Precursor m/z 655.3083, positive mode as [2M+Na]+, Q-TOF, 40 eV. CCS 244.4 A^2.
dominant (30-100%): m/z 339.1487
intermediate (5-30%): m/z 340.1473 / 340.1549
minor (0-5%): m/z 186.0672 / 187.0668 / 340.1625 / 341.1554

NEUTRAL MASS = 316.1587
FORMULA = C18H21FN2O2
